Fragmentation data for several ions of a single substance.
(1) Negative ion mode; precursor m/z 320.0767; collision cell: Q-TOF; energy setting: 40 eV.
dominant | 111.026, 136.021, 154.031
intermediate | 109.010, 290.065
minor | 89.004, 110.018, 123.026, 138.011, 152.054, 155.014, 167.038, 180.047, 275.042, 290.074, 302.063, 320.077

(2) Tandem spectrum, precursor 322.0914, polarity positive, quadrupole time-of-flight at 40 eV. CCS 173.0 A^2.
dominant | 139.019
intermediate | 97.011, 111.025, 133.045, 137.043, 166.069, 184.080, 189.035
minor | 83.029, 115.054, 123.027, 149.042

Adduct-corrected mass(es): 321.0840 from 320.0767 as [M-H]-; 321.0841 from 322.0914 as [M+H]+.
Formula	C16H16FNO3S
Fragments	from the [M-H]- precursor, 290.065 C15H13FNO2S-; 154.031 C7H5FNO2-; 136.021 C7H3FNO-; 111.026 C6H4FO-; 109.010 C6H2FO-
Smiles	O=C(c1ccc(F)cc1O)N1CC(CO)C(c2ccsc2)C1
Name	5-fluoro-2-[(3S,4R)-3-(hydroxymethyl)-4-(thiophen-3-yl)pyrrolidine-1-carbonyl]phenol
